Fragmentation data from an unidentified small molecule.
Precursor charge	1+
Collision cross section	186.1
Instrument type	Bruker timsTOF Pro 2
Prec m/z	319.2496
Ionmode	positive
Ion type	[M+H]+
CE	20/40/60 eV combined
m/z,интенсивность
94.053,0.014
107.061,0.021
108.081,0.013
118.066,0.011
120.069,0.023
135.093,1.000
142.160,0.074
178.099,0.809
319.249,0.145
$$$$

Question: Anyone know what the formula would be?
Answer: C18H30N4O
Question: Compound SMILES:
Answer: CC(C)C1CN(C(=O)NCc2cn3c(n2)CCCC3)C1C(C)C
Question: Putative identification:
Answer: N-({5H,6H,7H,8H-imidazo[1,2-a]pyridin-2-yl}methyl)-2,3-bis(propan-2-yl)azetidine-1-carboxamide
